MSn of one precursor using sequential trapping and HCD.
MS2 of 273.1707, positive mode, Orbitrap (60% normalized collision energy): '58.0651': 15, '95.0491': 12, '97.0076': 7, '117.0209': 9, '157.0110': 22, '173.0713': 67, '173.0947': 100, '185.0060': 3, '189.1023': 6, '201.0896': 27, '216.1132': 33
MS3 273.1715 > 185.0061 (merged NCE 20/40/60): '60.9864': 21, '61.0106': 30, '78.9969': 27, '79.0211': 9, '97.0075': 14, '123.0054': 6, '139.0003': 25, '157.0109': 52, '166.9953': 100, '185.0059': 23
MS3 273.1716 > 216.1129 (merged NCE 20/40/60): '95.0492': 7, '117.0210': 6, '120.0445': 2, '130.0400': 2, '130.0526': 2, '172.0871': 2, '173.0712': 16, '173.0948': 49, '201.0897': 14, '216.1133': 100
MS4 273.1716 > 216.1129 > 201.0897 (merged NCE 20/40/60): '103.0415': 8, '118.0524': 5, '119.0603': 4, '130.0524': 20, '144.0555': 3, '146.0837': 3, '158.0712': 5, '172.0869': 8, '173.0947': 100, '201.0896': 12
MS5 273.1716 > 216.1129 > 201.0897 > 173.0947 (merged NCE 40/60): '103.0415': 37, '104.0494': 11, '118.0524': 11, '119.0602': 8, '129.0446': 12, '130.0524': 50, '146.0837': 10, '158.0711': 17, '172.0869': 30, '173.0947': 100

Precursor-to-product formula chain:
C15H21N4O+ -(C3H7N)-> C12H14N3O+ -(CH3)-> C11H11N3O+ -(CO)-> C10H11N3+
Ionization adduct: [M+H]+. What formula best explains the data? C15H20N4O. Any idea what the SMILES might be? COc1ccc2nc(N3CCN(C)CC3)c(C)nc2c1.
